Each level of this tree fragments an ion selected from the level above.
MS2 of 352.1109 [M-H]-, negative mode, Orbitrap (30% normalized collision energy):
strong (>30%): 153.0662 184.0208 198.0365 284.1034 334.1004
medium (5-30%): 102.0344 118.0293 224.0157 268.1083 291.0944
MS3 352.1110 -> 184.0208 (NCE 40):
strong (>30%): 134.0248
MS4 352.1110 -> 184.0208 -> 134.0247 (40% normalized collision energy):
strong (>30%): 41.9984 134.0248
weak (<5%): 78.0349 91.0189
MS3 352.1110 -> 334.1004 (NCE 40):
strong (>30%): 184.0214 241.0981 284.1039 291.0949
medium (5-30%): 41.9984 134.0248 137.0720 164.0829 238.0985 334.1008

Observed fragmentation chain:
C16H16F2N3O4- -(H2O)-> C16H14F2N3O3-
Formula: C16H17F2N3O4
Smiles: NC(=O)C1(NC(=O)CN2C(=O)C(F)(F)Oc3ccccc32)CCCC1
